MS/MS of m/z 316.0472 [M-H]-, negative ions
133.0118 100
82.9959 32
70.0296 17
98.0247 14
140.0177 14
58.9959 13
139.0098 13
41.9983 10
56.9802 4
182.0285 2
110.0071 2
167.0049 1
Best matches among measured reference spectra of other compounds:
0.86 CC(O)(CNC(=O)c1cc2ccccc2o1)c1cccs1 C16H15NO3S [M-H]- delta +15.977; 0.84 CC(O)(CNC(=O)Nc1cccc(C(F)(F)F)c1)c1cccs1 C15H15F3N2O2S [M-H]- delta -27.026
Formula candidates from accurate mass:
C16H15NO2S2 (+0.2 ppm), C8H17ClN3O6P (+0.4 ppm), C13H11ClF3N3O (+0.6 ppm), C12H12FNO8 (-0.7 ppm), C10H8N9O2P (+2.0 ppm); 35 CHNOPSFCl formulas within 5 ppm
Which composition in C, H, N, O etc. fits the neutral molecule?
C16H15NO2S2
What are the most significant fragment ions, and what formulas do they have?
140.0177 C6H6NOS-, 133.0118 C8H5S-, 98.0247 C4H4NO2-, 82.9959 C4H3S-, 70.0296 C3H4NO-
Inferred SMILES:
CC(O)(CNC(=O)c1ccsc1)c1cc2ccccc2s1
Instrument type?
Orbitrap ID-X
Collision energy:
NCE 60%
